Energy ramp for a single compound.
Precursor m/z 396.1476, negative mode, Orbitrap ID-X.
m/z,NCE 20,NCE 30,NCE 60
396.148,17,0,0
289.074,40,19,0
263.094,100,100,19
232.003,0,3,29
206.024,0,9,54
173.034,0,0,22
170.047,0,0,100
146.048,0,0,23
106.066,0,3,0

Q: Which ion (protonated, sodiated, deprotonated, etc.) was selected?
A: [M-H]-
Q: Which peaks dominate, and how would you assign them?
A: 289.074 C15H14ClN2O2-; 232.003 C11H5ClN2O2-; 170.047 C10H6N2O-
Q: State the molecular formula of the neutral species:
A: C22H24ClN3O2
Q: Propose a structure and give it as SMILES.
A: c1(=O)c(CCC(=O)Nc2cccc(C)c2)nc2cc(Cl)ccc2n1CC(C)C
